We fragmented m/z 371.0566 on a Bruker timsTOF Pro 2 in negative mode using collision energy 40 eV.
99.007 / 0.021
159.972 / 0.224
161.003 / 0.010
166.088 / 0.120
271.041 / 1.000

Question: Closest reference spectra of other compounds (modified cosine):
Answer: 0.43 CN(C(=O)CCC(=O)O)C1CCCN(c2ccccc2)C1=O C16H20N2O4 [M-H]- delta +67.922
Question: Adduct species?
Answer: [M-H]-
Question: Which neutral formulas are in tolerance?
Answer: C16H18Cl2N2O4 (-1.3 ppm), C9H14ClF5N4O4 (+4.0 ppm), C16H14F2O8 (-4.8 ppm), C14H17Cl2F3N2O2 (+5.3 ppm), C26H12OS (+8.0 ppm); 173 CHNOPSFCl formulas within 10 ppm
Question: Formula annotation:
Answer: C16H18Cl2N2O4
Question: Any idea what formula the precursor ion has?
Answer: C16H17Cl2N2O4-
Question: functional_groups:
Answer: carboxylic acid, amide, benzene ring, piperidine, aryl chloride
Question: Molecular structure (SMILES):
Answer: O=C(O)CCC(=O)N1CCCCC1C(=O)Nc1cc(Cl)ccc1Cl
